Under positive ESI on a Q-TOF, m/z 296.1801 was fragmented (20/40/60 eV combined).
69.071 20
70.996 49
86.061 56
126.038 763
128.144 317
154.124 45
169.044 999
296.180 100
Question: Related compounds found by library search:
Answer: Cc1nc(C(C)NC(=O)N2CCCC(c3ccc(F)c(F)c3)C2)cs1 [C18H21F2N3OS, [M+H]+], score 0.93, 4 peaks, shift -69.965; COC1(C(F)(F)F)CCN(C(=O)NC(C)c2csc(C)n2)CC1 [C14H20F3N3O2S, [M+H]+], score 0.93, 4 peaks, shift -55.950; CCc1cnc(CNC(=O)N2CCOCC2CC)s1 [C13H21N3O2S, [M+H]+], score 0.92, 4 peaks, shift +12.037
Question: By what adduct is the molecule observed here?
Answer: [M+H]+
Question: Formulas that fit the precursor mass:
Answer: C14H30ClNOS (-2.8 ppm), C15H25N3OS (+3.4 ppm), C14H27ClFNO2 (+4.7 ppm), C12H23F2N3O3 (+7.0 ppm), C12H29N3OS2 (-8.1 ppm); 16 CHNOPSFCl formulas within 10 ppm
Question: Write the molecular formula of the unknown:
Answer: C15H25N3OS
Question: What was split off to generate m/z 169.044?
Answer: C8H17N
Question: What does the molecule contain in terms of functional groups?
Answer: urea, thiazole
Question: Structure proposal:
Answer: CCc1nc(CNC(=O)N(CC2CCC2)C(C)C)cs1
